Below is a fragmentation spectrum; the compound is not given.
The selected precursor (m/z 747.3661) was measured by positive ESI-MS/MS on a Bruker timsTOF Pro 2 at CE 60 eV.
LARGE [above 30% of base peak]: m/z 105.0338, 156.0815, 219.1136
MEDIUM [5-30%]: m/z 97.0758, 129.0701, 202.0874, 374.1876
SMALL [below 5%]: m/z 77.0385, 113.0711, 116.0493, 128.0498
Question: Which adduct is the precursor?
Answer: [2M+H]+
Question: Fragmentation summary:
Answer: 219.1136 C12H15N2O2+, 156.0815 C11H10N+, 105.0338 C7H5O+
Question: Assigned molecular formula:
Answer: C23H23N3O2
Question: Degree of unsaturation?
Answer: 14
Question: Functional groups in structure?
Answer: amide, nitrile, benzene ring, pyrrolidine
Question: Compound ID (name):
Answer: 1-benzoyl-N-[1-(4-cyanophenyl)cyclobutyl]pyrrolidine-3-carboxamide
Question: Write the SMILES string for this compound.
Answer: N#Cc1ccc(C2(NC(=O)C3CCN(C(=O)c4ccccc4)C3)CCC2)cc1
